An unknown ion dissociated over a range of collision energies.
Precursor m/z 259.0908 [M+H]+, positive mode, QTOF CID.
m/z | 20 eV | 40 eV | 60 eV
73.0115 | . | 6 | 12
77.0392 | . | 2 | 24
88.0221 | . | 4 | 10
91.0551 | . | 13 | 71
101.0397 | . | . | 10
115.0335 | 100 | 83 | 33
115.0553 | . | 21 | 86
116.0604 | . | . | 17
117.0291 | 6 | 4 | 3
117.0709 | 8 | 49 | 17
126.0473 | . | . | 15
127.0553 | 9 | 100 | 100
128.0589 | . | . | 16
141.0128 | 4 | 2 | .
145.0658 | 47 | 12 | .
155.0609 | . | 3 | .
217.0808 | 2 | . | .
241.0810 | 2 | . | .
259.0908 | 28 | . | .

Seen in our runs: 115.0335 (C4H7N2S+) tops the low-energy scan, 127.0553 (C10H7+) tops the high-energy scan.
{"fragments": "145.0658 C10H9O+, 127.0553 C10H7+, 126.0473 C10H6+, 117.0709 C9H9+, 115.0553 C9H7+, 115.0335 C4H7N2S+, 101.0397 C8H5+, 91.0551 C7H7+", "formula": "C14H14N2OS", "smiles": "O=C(Nc1nc(C)cs1)C1CC1c1ccccc1"}
